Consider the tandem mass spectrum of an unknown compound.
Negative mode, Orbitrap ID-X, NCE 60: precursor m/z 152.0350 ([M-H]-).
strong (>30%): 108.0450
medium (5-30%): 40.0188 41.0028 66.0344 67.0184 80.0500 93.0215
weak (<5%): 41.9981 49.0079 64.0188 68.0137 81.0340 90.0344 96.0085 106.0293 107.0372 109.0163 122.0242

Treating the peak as [M-H]- leaves a neutral of 152.0350 + 1.0073 = 153.0423 Da.
Within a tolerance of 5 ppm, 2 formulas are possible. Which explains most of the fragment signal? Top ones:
C5H9F2NS -0.7 ppm, 18%
C7H7NO3 -2.1 ppm, 100%
Note: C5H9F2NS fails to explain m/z 108.0450, but C7H7NO3 accounts for it as C6H6NO-.
Formula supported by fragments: C7H7NO3, -2.1 ppm, RDBE 5.
Going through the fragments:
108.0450 C6H6NO-, loss of carbon dioxide (CO2)
107.0372 C6H5NO-, loss of CHO2
106.0293 C6H4NO-, loss of formic acid (or H2O + CO) (CH2O2)
93.0215 C5H3NO-, loss of C2H3O2
80.0500 C5H6N-, loss of C2O3
66.0344 C4H4N-, loss of C3H2O3
64.0188 C4H2N-, loss of C3H4O3
41.9981 CNO-, loss of C6H6O2; cyanate
Proposed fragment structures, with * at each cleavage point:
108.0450 *c1c(C)cc[nH]c1=O
107.0372 *c1c(C)cc[nH]c1=O
106.0293 *c1c(C)cc[nH]c1=O
93.0215 *c1cc[nH]c(=O)c1*
Structure: Cc1cc[nH]c(=O)c1C(=O)O (C7H7NO3).
